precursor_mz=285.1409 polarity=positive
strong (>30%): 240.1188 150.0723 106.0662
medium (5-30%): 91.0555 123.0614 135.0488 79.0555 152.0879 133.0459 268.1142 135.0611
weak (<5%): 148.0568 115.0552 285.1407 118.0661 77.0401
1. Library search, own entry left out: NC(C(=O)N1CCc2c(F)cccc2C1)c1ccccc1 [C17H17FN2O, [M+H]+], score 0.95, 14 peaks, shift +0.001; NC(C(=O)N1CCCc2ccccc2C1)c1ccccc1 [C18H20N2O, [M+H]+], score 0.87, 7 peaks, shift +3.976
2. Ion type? [M+H]+
3. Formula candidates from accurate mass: C11H25ClN2O2S (+3.9 ppm), C17H17FN2O (+4.0 ppm), C12H26ClO3P (+9.9 ppm); 25 CHNOPSFCl formulas within 10 ppm
4. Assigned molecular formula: C17H17FN2O
5. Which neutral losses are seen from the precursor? H3N (ammonia) to 268.1142, CH3NO (formamide (or NH3 + CO)) to 240.1188
6. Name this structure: 2-amino-1-(7-fluoro-1,2,3,4-tetrahydroisoquinolin-2-yl)-2-phenylethan-1-one
7. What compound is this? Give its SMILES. NC(C(=O)N1CCc2ccc(F)cc2C1)c1ccccc1
8. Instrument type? Bruker timsTOF Pro 2
9. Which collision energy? 20/40/60 eV combined
